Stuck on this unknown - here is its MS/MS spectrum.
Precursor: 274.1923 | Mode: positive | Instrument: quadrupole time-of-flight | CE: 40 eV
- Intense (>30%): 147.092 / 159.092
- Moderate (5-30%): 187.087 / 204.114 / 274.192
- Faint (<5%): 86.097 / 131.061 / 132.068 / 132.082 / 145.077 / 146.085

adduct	[M+H]+
neutral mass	273.1841
precursor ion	C16H24N3O+
formula	C16H23N3O
smiles	c1(C)cc2ncn(CC(=O)NC(C)C(C)C)c2cc1C
name	2-(5,6-dimethyl-1H-1,3-benzodiazol-1-yl)-N-(3-methylbutan-2-yl)acetamide
